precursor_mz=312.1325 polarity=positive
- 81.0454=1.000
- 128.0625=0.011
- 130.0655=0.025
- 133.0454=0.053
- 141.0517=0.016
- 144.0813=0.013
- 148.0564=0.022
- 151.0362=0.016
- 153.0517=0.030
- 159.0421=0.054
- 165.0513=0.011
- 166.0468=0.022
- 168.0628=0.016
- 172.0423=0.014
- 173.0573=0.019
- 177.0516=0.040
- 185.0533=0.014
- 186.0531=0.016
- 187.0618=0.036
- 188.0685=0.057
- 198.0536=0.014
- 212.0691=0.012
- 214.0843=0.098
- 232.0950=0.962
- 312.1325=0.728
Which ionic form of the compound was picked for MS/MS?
[M+H]+
Candidate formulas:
C10H22N3O6P (+1.9 ppm), C15H16F3N3O (+2.2 ppm), C11H18N7O2P (-2.4 ppm), C14H21ClF3NO (-3.7 ppm); 36 CHNOPSFCl formulas within 10 ppm
What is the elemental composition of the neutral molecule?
C15H16F3N3O
Determine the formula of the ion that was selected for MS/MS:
C15H17F3N3O+
Major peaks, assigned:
232.0950 C11H13F3NO+; 214.0843 C11H11F3N+; 188.0685 C9H9F3N+; 187.0618 C9H8F3N+; 177.0516 C11H7F2+; 159.0421 C8H6F3+; 133.0454 C9H6F+
Which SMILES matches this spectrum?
FC(F)(F)c1ccc(C2CN(Cc3c[nH]cn3)CCO2)cc1
Instrument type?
Bruker timsTOF Pro 2
CE:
stepped 20/40/60 eV
Collision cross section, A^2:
173.4
